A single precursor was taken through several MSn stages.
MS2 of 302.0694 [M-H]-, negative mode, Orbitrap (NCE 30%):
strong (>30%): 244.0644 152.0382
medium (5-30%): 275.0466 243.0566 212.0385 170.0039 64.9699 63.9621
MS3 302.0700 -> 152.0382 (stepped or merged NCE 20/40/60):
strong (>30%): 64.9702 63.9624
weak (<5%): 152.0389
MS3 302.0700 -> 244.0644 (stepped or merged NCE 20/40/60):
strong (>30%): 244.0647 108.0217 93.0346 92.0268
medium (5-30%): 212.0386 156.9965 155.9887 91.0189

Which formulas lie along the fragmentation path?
C12H16NO6S- -(C8H6O3)-> C4H10NO3S-
C12H16NO6S- -(C2H2O2)-> C10H14NO4S-
Question: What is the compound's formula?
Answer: C12H17NO6S
Question: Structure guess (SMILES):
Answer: COCCN(C)S(=O)(=O)c1ccc(C(=O)O)cc1OC
